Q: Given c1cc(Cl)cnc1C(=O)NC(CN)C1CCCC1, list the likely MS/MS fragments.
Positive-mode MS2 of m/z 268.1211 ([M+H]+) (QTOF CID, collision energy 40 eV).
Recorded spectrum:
67.0550 = 5
76.0190 = 4
93.0702 = 5
95.0860 = 29
111.9952 = 100
130.0061 = 4
139.0063 = 11
139.9902 = 51
157.0167 = 3
169.0171 = 6
250.1107 = 2
Ion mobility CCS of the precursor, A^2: 165.7
